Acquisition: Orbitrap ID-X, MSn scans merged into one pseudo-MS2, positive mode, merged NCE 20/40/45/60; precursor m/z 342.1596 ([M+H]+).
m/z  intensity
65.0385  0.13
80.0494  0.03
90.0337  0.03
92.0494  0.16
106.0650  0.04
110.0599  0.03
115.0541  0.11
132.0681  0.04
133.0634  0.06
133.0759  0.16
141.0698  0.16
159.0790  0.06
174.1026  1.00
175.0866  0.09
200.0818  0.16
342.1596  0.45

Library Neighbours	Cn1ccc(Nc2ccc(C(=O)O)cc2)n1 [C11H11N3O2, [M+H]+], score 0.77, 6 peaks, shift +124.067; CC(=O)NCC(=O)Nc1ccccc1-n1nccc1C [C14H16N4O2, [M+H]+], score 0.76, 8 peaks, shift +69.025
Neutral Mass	341.1528
Formula	C22H19N3O
Smiles	Cc1nc2ccc(NC(=O)Cc3cccc4ccccc34)cc2nc1C
